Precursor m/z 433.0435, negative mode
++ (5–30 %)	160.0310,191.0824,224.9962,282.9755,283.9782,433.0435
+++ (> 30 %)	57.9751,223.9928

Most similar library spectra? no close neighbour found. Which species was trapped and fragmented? [M-H]-. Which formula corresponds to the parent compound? C18H15FN4O4S2. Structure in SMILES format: O(C)c1ccc(CN(c2ncns2)S(=O)(=O)c2ccc(F)c(C#N)c2)c(OC)c1. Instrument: Orbitrap ID-X. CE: NCE 15/20/30/60 merged.
